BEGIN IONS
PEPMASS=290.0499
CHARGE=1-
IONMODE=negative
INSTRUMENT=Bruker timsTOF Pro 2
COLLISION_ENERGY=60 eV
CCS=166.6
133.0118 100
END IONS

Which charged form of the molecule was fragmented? [M-H]-. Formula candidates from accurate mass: C14H13NO4S (+2.2 ppm), C9H20Cl2NO3P (+4.8 ppm), C12H16ClFNO2P (-6.7 ppm); 45 CHNOPSFCl formulas within 10 ppm. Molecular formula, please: C14H13NO4S. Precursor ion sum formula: C14H12NO4S-. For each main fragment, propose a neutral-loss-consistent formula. 133.0118 C8H5S-. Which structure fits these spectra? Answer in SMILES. O=C(O)C1CN(C(=O)c2csc3ccccc23)CCO1.
